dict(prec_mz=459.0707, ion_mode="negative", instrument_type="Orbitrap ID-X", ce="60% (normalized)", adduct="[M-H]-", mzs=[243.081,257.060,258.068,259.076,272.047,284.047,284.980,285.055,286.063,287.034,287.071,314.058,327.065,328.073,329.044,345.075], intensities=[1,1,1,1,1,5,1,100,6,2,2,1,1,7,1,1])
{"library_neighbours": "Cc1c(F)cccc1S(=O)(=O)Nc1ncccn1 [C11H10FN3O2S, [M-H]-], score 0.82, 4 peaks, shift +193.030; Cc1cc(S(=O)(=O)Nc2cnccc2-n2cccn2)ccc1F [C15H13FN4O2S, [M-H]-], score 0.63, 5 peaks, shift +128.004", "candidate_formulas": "C19H17N4O8P (-0.9 ppm), C19H21ClO11 (+1.6 ppm), C11H10F6N10O4 (-2.4 ppm), C25H16O9 (-3.2 ppm); 212 CHNOPSFCl formulas within 5 ppm", "formula": "C25H16O9", "fragments": "328.073 C21H12O4-", "name": "5-Carboxyfluorescein diacetate", "smiles": "CC(=O)Oc1ccc2c(c1)Oc1cc(OC(C)=O)ccc1C21OC(=O)c2cc(C(=O)O)ccc21"}
